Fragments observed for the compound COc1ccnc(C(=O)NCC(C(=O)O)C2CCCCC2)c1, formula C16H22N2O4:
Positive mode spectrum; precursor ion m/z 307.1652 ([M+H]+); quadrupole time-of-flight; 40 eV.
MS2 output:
>30%: 108.045, 136.040, 109.102, 165.067, 67.055. 5-30%: 81.070, 137.097. <5%: 65.039.
Collision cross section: 175.5
